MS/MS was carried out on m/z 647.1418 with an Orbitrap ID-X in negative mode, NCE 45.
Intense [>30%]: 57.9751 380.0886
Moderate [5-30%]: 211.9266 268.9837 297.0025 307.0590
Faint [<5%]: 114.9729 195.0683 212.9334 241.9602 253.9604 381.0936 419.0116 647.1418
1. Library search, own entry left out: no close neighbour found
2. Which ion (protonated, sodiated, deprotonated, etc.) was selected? [M-H]-
3. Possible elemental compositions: C38H24F4N2O2S (-0.6 ppm), C23H34F6O10S2 (-1.1 ppm), C29H34Cl2N6O3S2 (-3.1 ppm), C32H29FN4O6S2 (-3.4 ppm); 615 CHNOPSFCl formulas within 5 ppm
4. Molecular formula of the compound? C29H34Cl2N6O3S2
5. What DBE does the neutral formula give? 15
6. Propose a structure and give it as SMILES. O=C(Nc1nc(-c2cc(Cl)cs2)c(N2CCN(C3CCCCC3)CC2)s1)c1cnc(N2CCC(C(=O)O)CC2)c(Cl)c1
7. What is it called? Avatrombopag
